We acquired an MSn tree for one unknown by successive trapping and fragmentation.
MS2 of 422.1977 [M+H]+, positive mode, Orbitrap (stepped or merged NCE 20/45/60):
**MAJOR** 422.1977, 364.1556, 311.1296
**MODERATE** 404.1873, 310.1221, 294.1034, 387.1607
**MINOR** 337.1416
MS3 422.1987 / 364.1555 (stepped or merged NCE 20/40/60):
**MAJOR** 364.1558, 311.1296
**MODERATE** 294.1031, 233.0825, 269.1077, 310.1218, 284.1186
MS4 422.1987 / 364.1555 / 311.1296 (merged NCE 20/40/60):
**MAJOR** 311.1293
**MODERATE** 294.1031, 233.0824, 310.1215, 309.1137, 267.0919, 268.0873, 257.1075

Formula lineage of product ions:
C26H24N5O+, minus C3H6O gives C23H18N5+, minus C3H3N gives C20H15N4+
FORMULA: C26H23N5O
SMILES: CC1(O)CC(c2nc(-c3ccc4ccc(-c5ccccc5)nc4c3)c3c(N)nccn23)C1
NAME: Linsitinib
